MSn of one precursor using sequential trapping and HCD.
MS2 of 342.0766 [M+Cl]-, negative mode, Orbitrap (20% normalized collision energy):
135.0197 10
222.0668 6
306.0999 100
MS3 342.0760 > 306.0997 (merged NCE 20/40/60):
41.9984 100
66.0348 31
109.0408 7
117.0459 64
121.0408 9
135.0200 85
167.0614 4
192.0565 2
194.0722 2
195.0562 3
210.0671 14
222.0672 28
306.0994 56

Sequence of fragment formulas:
C16H13ClN5O2- -(ClH)-> C16H12N5O2-
Q: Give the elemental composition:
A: C16H13N5O2
Q: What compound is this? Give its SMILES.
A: n1(Cc2noc(C)n2)cccc1C(=O)Nc1cccc(C#N)c1
Q: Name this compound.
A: N-(3-cyanophenyl)-1-[(5-methyl-1,2,4-oxadiazol-3-yl)methyl]-1H-pyrrole-2-carboxamide
